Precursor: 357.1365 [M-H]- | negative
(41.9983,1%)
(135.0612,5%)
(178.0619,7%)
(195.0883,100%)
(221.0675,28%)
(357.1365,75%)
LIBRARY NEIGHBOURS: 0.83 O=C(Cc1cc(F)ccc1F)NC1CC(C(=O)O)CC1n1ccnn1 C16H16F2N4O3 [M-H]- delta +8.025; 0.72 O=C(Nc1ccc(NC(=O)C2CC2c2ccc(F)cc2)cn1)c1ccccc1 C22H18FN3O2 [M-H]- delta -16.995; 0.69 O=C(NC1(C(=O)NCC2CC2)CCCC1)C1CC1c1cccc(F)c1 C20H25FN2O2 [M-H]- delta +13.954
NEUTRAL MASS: 358.1441
CANDIDATE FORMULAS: C18H19FN4O3 (-1.0 ppm), C14H23F4N2O2P (+1.3 ppm), C17H26O6S (-3.4 ppm), C12H25Cl2FN6O (-3.7 ppm); 40 CHNOPSFCl formulas within 5 ppm
FORMULA: C18H19FN4O3
SMILES: O=C(CC=Cc1ccccc1F)NC1CCN(c2cc(=O)[nH]c(=O)[nH]2)C1
INSTRUMENT: Orbitrap ID-X
COLLISION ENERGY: NCE 20%
